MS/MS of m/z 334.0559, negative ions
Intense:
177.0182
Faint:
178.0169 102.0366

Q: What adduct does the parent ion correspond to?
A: [M-H]-
Q: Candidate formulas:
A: C16H14FNO4S (+1.3 ppm), C19H11ClFN3 (+1.9 ppm), C8H13ClF3N5O4 (+7.0 ppm), C9H15ClN7O3P (-9.2 ppm), C8H15F2N3O7S (+9.8 ppm); 87 CHNOPSFCl formulas within 10 ppm
Q: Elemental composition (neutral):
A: C16H14FNO4S
Q: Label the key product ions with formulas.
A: 177.0182 C10H6FS-
Q: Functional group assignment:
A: carboxylic acid, amide, benzene ring, morpholine, thiophene, aryl fluoride
Q: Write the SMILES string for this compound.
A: O=C(O)C1CN(C(=O)c2ccc(-c3ccc(F)cc3)s2)CCO1
Q: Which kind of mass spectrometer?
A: Bruker timsTOF Pro 2
Q: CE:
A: 60 eV
Q: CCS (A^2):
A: 181.1
